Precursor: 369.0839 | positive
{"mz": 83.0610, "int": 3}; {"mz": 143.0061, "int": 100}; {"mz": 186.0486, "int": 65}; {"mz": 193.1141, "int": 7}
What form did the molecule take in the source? [M+H]+. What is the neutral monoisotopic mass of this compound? 368.0762. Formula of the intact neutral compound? C17H18ClFN2O2S. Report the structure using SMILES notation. O=S(=O)(c1ccccc1)N1CCN(Cc2c(F)cccc2Cl)CC1. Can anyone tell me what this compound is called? 1-(benzenesulfonyl)-4-[(2-chloro-6-fluorophenyl)methyl]piperazine. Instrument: Bruker timsTOF Pro 2. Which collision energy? 40 eV. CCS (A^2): 178.2.
